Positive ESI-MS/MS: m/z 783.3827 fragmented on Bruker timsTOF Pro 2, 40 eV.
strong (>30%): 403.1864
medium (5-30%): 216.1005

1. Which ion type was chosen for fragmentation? [2M+Na]+
2. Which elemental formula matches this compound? C20H24N6O2
3. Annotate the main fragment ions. 403.1864 C20H24N6NaO2+
4. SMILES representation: Cc1cc(C)n2ncc(-c3noc(C4CCCCN4C(=O)C4CC4C)n3)c2n1
